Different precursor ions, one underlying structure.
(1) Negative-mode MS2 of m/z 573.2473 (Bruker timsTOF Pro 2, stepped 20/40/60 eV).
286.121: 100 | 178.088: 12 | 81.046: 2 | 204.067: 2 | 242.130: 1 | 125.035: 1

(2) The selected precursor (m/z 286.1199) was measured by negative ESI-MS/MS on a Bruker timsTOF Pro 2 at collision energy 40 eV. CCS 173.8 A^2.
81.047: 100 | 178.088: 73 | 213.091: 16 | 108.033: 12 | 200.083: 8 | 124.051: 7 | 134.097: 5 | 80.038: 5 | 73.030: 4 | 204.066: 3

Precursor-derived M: 287.1273 from 573.2473 as [2M-H]-, 287.1272 from 286.1199 as [M-H]-.
{"formula": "C15H17N3O3", "fragments": "from the [M-H]- precursor, 200.083 C11H10N3O-; 178.088 C10H12NO2-; 124.051 C5H6N3O-; 108.033 C5H4N2O-; 81.047 C4H5N2-", "smiles": "c1[nH]c(C)nc1C(=O)Nc1ccc(CC(C)C(=O)O)cc1", "name": "2-methyl-3-[4-(2-methyl-1H-imidazole-4-amido)phenyl]propanoic acid"}
